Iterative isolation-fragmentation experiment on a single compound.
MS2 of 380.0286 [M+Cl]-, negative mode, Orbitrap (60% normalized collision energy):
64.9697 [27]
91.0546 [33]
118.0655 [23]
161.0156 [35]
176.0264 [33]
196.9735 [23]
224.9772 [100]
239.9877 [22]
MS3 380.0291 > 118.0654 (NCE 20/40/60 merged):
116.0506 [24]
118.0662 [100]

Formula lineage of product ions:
C18H16Cl2NO2S- -(C10H8Cl2O2S)-> C8H8N-
FORMULA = C18H16ClNO2S
NAME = 4-chloro-N-(2-phenylethyl)-1-naphthalenesulfonamide
SMILES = N(CCc1ccccc1)S(=O)(=O)c1ccc(Cl)c2ccccc12
